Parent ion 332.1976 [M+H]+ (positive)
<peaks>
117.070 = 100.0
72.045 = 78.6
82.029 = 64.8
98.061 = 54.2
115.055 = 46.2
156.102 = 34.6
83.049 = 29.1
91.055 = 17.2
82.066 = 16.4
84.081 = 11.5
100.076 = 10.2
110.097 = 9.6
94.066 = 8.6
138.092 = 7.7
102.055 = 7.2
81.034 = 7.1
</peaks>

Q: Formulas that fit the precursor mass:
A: C18H25N3O3 (+2.2 ppm), C13H26ClN7O (+4.8 ppm), C16H22FN7 (-5.3 ppm); 24 CHNOPSFCl formulas within 10 ppm
Q: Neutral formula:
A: C18H25N3O3
Q: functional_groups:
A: amide; urea; benzene ring
Q: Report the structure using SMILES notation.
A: CN(C)C(=O)C1CCC(CNC(=O)NC2Cc3ccccc3C2)O1
Q: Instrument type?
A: Bruker timsTOF Pro 2
Q: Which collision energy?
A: 60 eV
Q: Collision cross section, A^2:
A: 182.9
